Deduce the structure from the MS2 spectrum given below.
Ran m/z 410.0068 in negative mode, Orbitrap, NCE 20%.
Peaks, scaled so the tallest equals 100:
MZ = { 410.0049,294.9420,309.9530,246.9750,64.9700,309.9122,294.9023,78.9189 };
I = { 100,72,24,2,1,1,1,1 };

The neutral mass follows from [M-H]- as 410.0068 + 1.0073 = 411.0141 Da.
Elemental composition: C17H18BrNO4S, +0.2 ppm, RDBE 9.
Annotated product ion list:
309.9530 C12H9BrNO2S-, loss of C5H8O2
294.9420 C12H8BrO2S-, loss of C5H9NO2
Fragmentation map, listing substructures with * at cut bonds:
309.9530 *NS(=O)(=O)c1ccc(-c2ccc(Br)cc2)cc1
294.9420 *S(=O)(=O)c1ccc(-c2ccc(Br)cc2)cc1
We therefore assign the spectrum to CC(C)C(NS(=O)(=O)c1ccc(-c2ccc(Br)cc2)cc1)C(=O)O, a compound of formula C17H18BrNO4S.
